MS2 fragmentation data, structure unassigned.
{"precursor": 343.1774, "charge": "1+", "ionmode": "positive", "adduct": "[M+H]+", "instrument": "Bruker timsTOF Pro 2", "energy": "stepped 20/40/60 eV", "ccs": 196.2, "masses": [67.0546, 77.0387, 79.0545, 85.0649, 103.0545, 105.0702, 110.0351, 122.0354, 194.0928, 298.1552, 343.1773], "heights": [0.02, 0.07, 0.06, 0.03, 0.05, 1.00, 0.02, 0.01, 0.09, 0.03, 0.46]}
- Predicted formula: C18H22N4O3
- Structure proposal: Cc1ccccc1CNC(=O)C(=O)Nc1cnn(CC2CCCO2)c1
